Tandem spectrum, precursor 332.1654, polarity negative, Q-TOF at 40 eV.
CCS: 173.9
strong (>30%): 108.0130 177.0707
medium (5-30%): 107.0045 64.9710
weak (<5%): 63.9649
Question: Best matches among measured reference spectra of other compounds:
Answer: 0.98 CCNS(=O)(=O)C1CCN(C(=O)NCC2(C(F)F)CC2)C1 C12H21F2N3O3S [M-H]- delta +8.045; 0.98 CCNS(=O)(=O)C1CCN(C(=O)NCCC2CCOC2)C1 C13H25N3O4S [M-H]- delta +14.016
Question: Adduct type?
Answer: [M-H]-
Question: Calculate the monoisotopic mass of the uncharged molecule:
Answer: 333.1722
Question: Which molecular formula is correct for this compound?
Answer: C14H27N3O4S
Question: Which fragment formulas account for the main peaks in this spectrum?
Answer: 108.0130 C2H6NO2S-, 107.0045 C2H5NO2S-, 64.9710 HO2S-
Question: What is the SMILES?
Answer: CCNS(=O)(=O)C1CCN(C(=O)NCCC2CCCCO2)C1
